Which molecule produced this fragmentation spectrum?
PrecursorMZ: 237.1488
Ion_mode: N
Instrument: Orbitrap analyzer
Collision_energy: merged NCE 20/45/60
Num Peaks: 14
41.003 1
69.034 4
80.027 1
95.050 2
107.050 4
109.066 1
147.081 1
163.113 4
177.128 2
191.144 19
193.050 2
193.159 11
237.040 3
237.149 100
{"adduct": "[M-H]-", "formula": "C14H22O3", "smiles": "CC1(C)CCCC2(C)C=C(C(=O)O)C(O)CC12"}
